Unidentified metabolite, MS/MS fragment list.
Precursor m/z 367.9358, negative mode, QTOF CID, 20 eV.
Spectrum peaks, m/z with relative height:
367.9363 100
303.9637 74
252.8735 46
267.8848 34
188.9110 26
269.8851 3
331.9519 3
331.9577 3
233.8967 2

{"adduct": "[M-H]-", "formula": "C11H13BrClNO4S", "smiles": "CC(C)C(NS(=O)(=O)c1cc(Br)ccc1Cl)C(=O)O"}
